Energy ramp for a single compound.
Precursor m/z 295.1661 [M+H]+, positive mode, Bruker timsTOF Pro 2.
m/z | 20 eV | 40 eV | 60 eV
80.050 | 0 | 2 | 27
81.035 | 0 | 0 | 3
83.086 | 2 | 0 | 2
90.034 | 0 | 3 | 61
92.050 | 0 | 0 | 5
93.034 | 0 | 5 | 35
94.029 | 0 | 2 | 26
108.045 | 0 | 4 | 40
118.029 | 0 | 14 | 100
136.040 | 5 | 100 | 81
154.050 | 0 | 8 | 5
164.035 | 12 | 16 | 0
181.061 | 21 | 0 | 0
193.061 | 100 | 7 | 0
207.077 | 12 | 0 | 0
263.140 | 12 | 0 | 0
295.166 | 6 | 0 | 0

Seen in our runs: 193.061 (C9H9N2O3+) tops the low-energy scan, 118.029 (C7H4NO+) tops the high-energy scan.
{"fragments": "263.140 C14H19N2O3+, 207.077 C10H11N2O3+, 193.061 C9H9N2O3+, 181.061 C8H9N2O3+, 164.035 C8H6NO3+, 136.040 C7H6NO2+, 118.029 C7H4NO+, 108.045 C6H6NO+", "formula": "C15H22N2O4", "smiles": "COC(CNC(=O)c1ccc(C(=O)O)c(C)n1)C(C)(C)C"}
